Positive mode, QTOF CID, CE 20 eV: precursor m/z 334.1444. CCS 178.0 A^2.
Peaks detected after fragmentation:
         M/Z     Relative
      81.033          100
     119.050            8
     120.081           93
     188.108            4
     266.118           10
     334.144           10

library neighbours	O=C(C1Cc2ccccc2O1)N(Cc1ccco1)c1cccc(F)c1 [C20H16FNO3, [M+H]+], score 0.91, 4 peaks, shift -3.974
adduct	[M+H]+
formula	C21H19NO3
fragments	266.118 C17H16NO2+, 188.108 C12H14NO+, 120.081 C8H10N+, 119.050 C8H7O+, 81.033 C5H5O+
groups	amide; benzene ring; furan
name	N-[(furan-2-yl)methyl]-N-(4-methylphenyl)-2,3-dihydro-1-benzofuran-2-carboxamide
smiles	Cc1ccc(N(Cc2ccco2)C(=O)C2Cc3ccccc3O2)cc1
